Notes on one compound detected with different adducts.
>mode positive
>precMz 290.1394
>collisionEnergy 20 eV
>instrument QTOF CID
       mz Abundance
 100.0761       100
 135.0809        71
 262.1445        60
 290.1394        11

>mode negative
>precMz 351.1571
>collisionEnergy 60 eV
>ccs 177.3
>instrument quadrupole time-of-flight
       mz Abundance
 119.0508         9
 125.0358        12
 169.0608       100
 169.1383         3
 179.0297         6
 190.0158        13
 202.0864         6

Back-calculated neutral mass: 306.1587 from 290.1394 as [M+H-NH3]+, 306.1589 from 351.1571 as [M+HCOO]-.
What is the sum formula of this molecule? C16H22N2O4
What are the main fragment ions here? from the [M+H-NH3]+ precursor, 262.1445 C15H20NO3+; 135.0809 C9H11O+; 100.0761 C5H10NO+
Best-matching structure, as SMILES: COc1cccc(C(C)C(=O)N2CCOC(C)C2C(N)=O)c1
